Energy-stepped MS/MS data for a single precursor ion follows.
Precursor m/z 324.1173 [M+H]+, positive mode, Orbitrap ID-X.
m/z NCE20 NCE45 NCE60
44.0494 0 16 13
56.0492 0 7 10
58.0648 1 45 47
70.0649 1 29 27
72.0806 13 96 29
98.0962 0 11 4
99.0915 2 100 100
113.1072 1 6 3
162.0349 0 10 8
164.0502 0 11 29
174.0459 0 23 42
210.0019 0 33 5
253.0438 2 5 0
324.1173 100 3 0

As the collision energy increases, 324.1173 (C15H19FN3O2S+) gives way to 99.0915 (C5H11N2+) as the dominant ion.
Fragments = 210.0019 C9H5FNO2S+, 99.0915 C5H11N2+, 98.0962 C6H12N+, 72.0806 C4H10N+, 70.0649 C4H8N+, 58.0648 C3H8N+, 56.0492 C3H6N+, 44.0494 C2H6N+
Formula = C15H18FN3O2S
Smiles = N1CCCN(S(=O)(=O)c2cccc3cncc(F)c23)C(C)C1
Name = Ripasudil
